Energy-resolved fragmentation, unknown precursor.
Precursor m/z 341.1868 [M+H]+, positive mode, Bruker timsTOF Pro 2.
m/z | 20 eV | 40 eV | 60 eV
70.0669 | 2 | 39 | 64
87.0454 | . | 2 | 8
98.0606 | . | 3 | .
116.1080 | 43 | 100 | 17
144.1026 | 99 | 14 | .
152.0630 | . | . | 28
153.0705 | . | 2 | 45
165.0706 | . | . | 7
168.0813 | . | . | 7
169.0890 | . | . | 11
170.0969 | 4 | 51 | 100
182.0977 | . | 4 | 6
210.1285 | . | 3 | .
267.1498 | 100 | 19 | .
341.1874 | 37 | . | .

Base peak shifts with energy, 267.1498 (C17H19N2O+) first, then 170.0969 (C12H12N+) at the top of the ramp.
Formula: C20H24N2O3
Smiles: c1cccc(NC(=O)CNC(C)(C)C(=O)OCC)c1-c1ccccc1
